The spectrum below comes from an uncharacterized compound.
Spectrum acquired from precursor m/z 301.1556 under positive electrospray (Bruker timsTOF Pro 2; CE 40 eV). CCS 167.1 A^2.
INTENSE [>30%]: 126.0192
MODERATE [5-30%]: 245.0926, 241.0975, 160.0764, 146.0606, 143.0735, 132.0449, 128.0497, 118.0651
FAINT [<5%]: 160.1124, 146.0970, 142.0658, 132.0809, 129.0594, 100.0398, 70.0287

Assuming [M+H]+, what neutral mass results? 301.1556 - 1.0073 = 300.1483 Da.
Of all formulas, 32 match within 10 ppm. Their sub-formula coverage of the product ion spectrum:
C14H21FN2O4 -0.7 ppm, 65%
C9H22ClFN6O2 +2.1 ppm, 56%
C17H20N2O3 +3.1 ppm, 98%
C15H22F2N2S +3.8 ppm, 72%
C14H24N2O3S -8.1 ppm, 63%
Anyone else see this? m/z 160.0764 fits C10H10NO+ from C17H20N2O3 but nothing from C15H22F2N2S.
Most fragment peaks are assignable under C17H20N2O3, so it is kept (+3.1 ppm, RDBE 9).
Product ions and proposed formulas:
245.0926 C13H13N2O3+, loss of C4H8
241.0975 C14H13N2O2+, loss of C3H8O
160.0764 C10H10NO+, loss of C7H11NO2
146.0606 C9H8NO+, loss of C8H13NO2
143.0735 C10H9N+, loss of C7H12NO3
142.0658 C10H8N+, loss of C7H13NO3
128.0497 C9H6N+, loss of C8H15NO3
126.0192 C5H4NO3+, loss of C12H17N
118.0651 C8H8N+, loss of C9H13NO3
Portions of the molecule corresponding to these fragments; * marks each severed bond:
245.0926 *c1ccccc1N(C(=O)c1cc(OC)no1)C(*)C
126.0192 *C(=O)c1cc(OC)no1
Hence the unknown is COc1cc(C(=O)N2c3ccccc3C(C)(C)CC2C)on1, corresponding to C17H20N2O3.
